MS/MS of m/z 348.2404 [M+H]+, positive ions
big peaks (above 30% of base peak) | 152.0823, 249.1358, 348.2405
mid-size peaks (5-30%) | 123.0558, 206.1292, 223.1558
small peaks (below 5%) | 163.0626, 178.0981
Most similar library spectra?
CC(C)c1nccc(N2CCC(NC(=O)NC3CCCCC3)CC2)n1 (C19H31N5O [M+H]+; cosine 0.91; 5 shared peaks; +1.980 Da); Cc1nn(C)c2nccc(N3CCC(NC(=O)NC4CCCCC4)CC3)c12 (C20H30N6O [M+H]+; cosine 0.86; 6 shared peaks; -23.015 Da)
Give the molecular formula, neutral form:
C18H29N5O2
Which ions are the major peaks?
249.1358 C12H17N4O2+, 223.1558 C11H19N4O+, 206.1292 C11H16N3O+, 178.0981 C9H12N3O+, 152.0823 C7H10N3O+, 123.0558 C6H7N2O+
Functional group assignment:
methoxy, urea, piperidine, pyrimidine
Structure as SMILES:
N(C(=O)NC1CCN(c2cc(C)nc(OC)n2)CC1)C1CCCCC1
Title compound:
1-cyclohexyl-3-[1-(2-methoxy-6-methylpyrimidin-4-yl)piperidin-4-yl]urea
Which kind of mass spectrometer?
Bruker timsTOF Pro 2
Which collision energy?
20/40/60 eV combined
Collision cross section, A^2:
195.7
